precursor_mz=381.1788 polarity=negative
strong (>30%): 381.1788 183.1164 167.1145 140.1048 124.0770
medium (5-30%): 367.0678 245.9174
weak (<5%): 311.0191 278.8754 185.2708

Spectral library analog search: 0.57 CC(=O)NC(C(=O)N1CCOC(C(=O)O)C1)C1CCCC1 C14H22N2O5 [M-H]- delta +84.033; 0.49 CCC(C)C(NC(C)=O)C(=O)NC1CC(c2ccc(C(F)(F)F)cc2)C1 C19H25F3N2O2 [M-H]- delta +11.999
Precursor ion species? [M-H]-
Possible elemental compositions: C20H25F3N2O2 (-1.9 ppm), C15H28F6N2S (-4.4 ppm), C13H27F5N4OS (+9.2 ppm); 70 CHNOPSFCl formulas within 10 ppm
Chemical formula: C20H25F3N2O2
Functional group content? amide; benzene ring; trifluoromethyl
Annotation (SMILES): CC(=O)NC(CC1CCC1)C(=O)NC1CC(c2ccc(C(F)(F)F)cc2)C1
Proposed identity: (2R)-3-cyclobutyl-2-acetamido-N-[(1r,3r)-3-[4-(trifluoromethyl)phenyl]cyclobutyl]propanamide
Which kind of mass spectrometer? Bruker timsTOF Pro 2
Collision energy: 20/40/60 eV combined
CCS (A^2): 211.1
